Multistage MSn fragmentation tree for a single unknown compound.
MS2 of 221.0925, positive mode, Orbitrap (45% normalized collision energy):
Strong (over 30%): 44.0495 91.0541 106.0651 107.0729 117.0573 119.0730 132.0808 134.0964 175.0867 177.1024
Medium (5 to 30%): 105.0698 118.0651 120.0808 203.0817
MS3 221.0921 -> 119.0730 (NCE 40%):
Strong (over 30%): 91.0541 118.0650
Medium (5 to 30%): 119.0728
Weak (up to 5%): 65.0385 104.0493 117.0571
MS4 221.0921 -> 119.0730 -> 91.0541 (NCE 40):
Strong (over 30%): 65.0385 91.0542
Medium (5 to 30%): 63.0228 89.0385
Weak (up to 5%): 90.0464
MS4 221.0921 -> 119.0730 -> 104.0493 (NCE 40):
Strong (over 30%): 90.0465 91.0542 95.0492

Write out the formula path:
C11H13N2O3+ -(C3H4NO3)-> C8H9N+ -(CH2N)-> C7H7+
C11H13N2O3+ -(C3H4NO3)-> C8H9N+ -(CH3)-> C7H6N+
Adduct: [M+H]+
Formula: C11H12N2O3
Smiles: Cc1cc(C(=O)O)ccc1N1CCNC1=O
